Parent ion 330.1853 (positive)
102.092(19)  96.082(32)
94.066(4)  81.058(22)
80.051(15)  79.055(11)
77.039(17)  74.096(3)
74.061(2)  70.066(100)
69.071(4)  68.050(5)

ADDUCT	[M+H]+
CANDIDATE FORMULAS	C15H27N3O3S (+2.2 ppm), C11H26F2N5O2P (-3.6 ppm), C13H24FN7S (-5.4 ppm), C12H25F2N3O5 (+5.5 ppm), C11H29ClN5O2P (+10.0 ppm); 32 CHNOPSFCl formulas within 10 ppm
FORMULA	C15H27N3O3S
FRAGMENTS	102.092 C5H12NO+; 96.082 C6H10N+; 81.058 C5H7N+; 80.051 C5H6N+; 79.055 C6H7+; 77.039 C6H5+; 70.066 C4H8N+; 68.050 C4H6N+
DIAGNOSTIC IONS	70.066 = pyrrolinium (proline/pyrrolidine immonium)
GROUPS	amide, nitrile, sulfonamide, pyrrolidine
SMILES	CCN(CC)C(=O)C1CCCN1S(=O)(=O)CC(C)(C)CC#N
INSTRUMENT	Bruker timsTOF Pro 2
COLLISION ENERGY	60 eV
CCS	171.4
